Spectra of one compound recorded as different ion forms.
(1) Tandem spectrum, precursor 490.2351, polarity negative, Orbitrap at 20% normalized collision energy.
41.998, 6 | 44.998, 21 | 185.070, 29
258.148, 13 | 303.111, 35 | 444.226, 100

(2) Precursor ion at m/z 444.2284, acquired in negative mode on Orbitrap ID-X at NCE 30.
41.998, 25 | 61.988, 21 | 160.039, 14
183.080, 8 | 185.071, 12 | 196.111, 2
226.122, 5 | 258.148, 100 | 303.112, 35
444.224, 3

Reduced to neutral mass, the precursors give 445.2369 from 490.2351 as [M+HCOO]-, 445.2357 from 444.2284 as [M-H]-.
FORMULA	C27H31N3O3
FRAGMENTS	from the [M-H]- precursor, 303.112 C19H15N2O2-; 258.148 C16H20NO2-; 185.071 C11H9N2O-; 160.039 C9H6NO2-; 41.998 CNO-
CLASS	Isoquinolones and derivatives
SMILES	COCCN1C(=O)c2ccccc2C(C(=O)NCCc2c[nH]c3ccccc23)C12CCCC2
